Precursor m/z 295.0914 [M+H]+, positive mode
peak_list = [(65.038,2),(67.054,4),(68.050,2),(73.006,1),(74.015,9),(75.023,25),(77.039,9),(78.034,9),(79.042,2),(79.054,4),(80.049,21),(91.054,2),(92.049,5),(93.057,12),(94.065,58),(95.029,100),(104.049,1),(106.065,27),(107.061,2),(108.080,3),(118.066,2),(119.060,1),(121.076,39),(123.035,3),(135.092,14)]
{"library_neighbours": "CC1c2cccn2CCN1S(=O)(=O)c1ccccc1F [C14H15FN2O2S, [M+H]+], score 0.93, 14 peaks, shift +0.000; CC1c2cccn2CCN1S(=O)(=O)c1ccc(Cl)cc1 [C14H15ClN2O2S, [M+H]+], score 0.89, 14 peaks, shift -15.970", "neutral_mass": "294.0838", "formula": "C14H15FN2O2S", "rdbe": "8", "smiles": "O=S(=O)(c1ccc(F)cc1)N1CCn2cccc2C1C", "instrument": "Bruker timsTOF Pro 2", "collision_energy": "60 eV", "ccs": "161.4"}
